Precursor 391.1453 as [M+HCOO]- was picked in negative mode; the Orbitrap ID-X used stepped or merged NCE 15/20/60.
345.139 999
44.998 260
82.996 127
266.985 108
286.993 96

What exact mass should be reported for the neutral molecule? 346.1463. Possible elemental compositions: C17H22N4O2S (+2.2 ppm), C15H27N2O3PS (-2.6 ppm), C14H21ClF2N6 (-3.8 ppm); 31 CHNOPSFCl formulas within 5 ppm. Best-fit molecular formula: C17H22N4O2S. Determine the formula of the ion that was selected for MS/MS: C18H23N4O4S-. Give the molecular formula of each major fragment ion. 345.139 C17H21N4O2S-; 82.996 C4H3S-. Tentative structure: O=C(CN1CCc2[nH]cnc2C12CCOCC2)NCc1cccs1.
